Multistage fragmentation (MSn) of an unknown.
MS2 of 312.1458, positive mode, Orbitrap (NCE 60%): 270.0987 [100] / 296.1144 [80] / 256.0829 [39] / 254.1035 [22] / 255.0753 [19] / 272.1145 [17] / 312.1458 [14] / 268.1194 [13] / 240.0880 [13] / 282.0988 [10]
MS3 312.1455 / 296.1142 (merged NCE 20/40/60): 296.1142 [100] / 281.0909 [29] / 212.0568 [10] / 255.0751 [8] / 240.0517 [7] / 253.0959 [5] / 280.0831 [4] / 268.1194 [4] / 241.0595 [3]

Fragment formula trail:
C16H18N5O2+, minus CH4 gives C15H14N5O2+
Adduct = [M+H]+
Formula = C16H17N5O2
Smiles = COc1cc(Nc2ncnc3c2ncn3C2CC2)cc(OC)c1
